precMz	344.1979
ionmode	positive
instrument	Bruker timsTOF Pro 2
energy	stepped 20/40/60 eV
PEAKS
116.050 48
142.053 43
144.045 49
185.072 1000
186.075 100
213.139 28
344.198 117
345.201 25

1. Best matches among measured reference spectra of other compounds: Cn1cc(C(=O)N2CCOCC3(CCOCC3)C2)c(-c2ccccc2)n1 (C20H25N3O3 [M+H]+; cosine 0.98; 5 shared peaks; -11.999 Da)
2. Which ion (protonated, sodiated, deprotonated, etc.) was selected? [M+H]+
3. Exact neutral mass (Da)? 343.1896
4. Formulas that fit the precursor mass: C19H25N3O3 (+3.0 ppm), C9H23F2N9O3 (+4.2 ppm), C16H29ClF3NO (+4.8 ppm); 39 CHNOPSFCl formulas within 10 ppm
5. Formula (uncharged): C19H25N3O3
6. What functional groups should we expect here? amide, methoxy, benzene ring, morpholine, pyrazole
7. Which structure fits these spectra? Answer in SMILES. C1(COC)CN(C(=O)c2cn(C)nc2-c2ccccc2)CC(C)(C)O1
8. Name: 6-(methoxymethyl)-2,2-dimethyl-4-(1-methyl-3-phenyl-1H-pyrazole-4-carbonyl)morpholine
